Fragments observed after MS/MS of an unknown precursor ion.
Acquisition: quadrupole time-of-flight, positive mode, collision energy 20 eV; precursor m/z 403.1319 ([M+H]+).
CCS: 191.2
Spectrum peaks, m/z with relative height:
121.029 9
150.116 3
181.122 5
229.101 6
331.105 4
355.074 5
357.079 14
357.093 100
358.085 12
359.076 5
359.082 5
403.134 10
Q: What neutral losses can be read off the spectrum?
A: C2H6O (ethanol) to 357.093
Q: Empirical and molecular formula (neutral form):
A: C20H22N2O5S
Q: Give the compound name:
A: ethyl 4-[3-(pyrrolidine-1-sulfonyl)benzamido]benzoate
Q: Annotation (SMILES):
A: CCOC(=O)c1ccc(NC(=O)c2cccc(S(=O)(=O)N3CCCC3)c2)cc1
